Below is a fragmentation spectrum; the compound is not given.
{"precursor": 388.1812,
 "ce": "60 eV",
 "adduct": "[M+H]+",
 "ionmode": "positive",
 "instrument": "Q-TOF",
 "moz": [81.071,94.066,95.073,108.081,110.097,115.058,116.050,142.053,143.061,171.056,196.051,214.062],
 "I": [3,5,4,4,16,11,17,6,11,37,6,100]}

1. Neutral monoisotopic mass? 387.1729
2. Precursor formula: C19H26N5O2S+
3. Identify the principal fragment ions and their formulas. 214.062 C11H8N3O2+, 171.056 C10H7N2O+, 143.061 C9H7N2+, 115.058 C6H11S+, 110.097 C7H12N+
4. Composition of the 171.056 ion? C10H7N2O+
5. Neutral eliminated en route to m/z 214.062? C8H18N2S
6. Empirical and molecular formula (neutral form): C19H25N5O2S
7. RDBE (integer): 10
8. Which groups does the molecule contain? amide; tertiary amine; thioether; benzene ring; piperidine; pyrazole
9. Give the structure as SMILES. CSC1(CNC(=O)c2cc(C(N)=O)n(-c3ccccc3)n2)CCN(C)CC1
